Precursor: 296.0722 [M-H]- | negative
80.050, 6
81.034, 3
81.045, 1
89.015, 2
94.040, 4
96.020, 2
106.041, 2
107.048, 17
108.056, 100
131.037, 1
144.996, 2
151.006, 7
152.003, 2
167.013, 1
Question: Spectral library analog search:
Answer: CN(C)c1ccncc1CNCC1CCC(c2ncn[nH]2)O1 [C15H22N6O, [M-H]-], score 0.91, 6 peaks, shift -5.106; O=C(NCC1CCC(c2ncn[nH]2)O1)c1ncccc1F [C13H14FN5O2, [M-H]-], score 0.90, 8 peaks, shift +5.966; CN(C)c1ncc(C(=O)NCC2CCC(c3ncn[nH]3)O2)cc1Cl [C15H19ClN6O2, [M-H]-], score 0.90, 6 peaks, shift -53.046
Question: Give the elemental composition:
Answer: C12H13ClFN5O
Question: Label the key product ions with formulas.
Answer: 108.056 C5H6N3-; 94.040 C4H4N3-; 80.050 C5H6N-
Question: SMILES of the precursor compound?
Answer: Fc1cc(Cl)cnc1NCC1CCC(c2ncn[nH]2)O1
Question: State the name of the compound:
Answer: 5-chloro-3-fluoro-N-{[(2R,5S)-5-(1H-1,2,4-triazol-5-yl)oxolan-2-yl]methyl}pyridin-2-amine
Question: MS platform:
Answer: Bruker timsTOF Pro 2
Question: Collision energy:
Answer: 60 eV
Question: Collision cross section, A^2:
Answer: 165.2
